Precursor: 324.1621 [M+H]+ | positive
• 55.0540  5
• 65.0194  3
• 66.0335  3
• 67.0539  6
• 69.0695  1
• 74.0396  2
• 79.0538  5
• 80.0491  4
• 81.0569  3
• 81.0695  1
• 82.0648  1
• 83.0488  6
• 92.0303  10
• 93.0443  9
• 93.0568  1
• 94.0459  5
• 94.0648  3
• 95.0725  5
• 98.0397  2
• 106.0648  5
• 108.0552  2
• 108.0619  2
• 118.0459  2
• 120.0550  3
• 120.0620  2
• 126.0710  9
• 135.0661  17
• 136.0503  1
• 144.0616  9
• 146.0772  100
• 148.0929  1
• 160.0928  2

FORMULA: C15H19F2N5O
FRAGMENTS: 146.0772 C7H10F2N+; 135.0661 C6H7N4+; 126.0710 C7H9FN+; 94.0459 C3H6F2N+; 93.0443 C5H5N2+; 92.0303 C3H4F2N+; 79.0538 C6H7+; 67.0539 C5H7+
SMILES: Cc1cncnc1-c1noc(CC2CCN(CC(F)F)CC2)n1
INSTRUMENT: Orbitrap ID-X
COLLISION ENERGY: NCE 60%
